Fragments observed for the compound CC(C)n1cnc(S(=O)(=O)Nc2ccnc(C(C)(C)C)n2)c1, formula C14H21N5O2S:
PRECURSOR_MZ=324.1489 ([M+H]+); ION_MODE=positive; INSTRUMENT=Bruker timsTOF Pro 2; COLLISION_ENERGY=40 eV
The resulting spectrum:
mz,intensity,formula
69.0450,63,C3H5N2+
94.0406,267,C4H4N3+
109.0722,112,
111.0926,356,C6H11N2+
130.9915,430,C3H3N2O2S+
136.0878,280,C7H10N3+
152.1192,778,C8H14N3+
153.1030,179,
173.0388,564,
191.1300,59,
214.0655,999,C8H12N3O2S+
282.1029,572,C11H16N5O2S+
324.1506,289,C14H22N5O2S+
Ion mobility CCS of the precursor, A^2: 183.4
